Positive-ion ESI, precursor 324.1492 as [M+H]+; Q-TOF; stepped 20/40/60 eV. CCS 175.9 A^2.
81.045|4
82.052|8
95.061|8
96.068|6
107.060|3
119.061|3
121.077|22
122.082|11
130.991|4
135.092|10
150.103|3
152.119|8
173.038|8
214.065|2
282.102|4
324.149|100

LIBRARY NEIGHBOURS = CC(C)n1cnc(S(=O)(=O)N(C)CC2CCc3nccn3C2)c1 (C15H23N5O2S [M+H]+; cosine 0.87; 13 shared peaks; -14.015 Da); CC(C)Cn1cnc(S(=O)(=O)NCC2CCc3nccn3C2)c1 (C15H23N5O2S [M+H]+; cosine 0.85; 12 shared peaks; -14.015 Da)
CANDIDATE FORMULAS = C15H27Cl2NO2 (+0.1 ppm), C14H18F5N3 (-0.5 ppm), C14H21N5O2S (+1.0 ppm), C19H18FN3O (-4.5 ppm), C12H20F3N5S (+8.6 ppm); 35 CHNOPSFCl formulas within 10 ppm
FORMULA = C14H21N5O2S
FRAGMENTS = 135.092 C8H11N2+, 122.082 C7H10N2+, 121.077 C7H9N2+, 95.061 C5H7N2+, 82.052 C4H6N2+
RDBE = 7
SMILES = n1ccn2c1CCC(CNS(=O)(=O)c1cn(C(C)C)cn1)C2
